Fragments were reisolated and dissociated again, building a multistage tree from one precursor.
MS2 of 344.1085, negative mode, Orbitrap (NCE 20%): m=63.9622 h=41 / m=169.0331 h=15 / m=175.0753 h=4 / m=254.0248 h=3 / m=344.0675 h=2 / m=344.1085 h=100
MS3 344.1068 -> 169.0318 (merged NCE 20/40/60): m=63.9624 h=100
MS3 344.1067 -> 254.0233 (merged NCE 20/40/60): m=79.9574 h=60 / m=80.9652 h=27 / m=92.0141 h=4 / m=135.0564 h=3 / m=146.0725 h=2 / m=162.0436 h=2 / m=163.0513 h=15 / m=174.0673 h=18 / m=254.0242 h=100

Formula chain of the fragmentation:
C17H18N3O3S- -(C9H9N3O)-> C8H9O2S-
adduct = [M-H]-
formula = C17H19N3O3S
smiles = o1c(CNS(=O)(=O)Cc2cccc(C)c2)ccc1-c1ccnn1C
